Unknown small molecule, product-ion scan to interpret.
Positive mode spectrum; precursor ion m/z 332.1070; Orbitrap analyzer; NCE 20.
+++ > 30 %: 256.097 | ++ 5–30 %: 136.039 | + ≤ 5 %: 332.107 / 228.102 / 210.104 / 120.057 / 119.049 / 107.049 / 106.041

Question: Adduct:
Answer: [M+H]+
Question: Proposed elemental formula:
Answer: C16H17N3O3S
Question: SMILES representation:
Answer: N=C(N)SCCc1ccc(OCc2ccc([N+](=O)[O-])cc2)cc1
